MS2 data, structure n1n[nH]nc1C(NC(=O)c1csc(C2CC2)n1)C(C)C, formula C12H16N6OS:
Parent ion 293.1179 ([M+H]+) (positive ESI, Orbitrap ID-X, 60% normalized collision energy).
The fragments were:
above 30% of base peak: 170.0271. 5-30%: 124.0214 97.0104 80.0492 56.9791. below 5%: 152.0278 151.0324 142.0321 84.9740 53.0384.
